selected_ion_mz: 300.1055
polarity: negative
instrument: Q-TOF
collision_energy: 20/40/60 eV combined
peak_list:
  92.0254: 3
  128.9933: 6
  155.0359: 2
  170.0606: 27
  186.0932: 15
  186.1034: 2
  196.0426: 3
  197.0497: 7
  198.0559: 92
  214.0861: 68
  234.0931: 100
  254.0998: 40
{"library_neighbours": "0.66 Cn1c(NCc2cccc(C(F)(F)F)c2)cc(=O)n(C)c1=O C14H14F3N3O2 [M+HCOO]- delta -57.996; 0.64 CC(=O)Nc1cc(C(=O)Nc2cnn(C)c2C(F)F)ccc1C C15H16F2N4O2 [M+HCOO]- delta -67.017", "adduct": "[M+HCOO]-", "formula": "C13H15F2NO2", "fragments": "254.0998 C13H14F2NO2-, 234.0931 C13H13FNO2-, 214.0861 C13H12NO2-, 198.0559 C12H8NO2-, 170.0606 C11H8NO-", "name": "N-[(3,3-difluorocyclobutyl)methyl]-3-methoxybenzamide", "smiles": "COc1cccc(C(=O)NCC2CC(F)(F)C2)c1"}
